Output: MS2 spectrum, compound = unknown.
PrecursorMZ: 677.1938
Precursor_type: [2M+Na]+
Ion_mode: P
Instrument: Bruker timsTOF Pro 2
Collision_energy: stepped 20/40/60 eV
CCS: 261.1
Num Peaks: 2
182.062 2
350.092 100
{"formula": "C17H14FN3O3", "smiles": "c1c(F)ccc(N(C)C(=O)c2cc(-c3cccnc3)on2)c1OC", "name": "N-(4-fluoro-2-methoxyphenyl)-N-methyl-5-(pyridin-3-yl)-1,2-oxazole-3-carboxamide"}
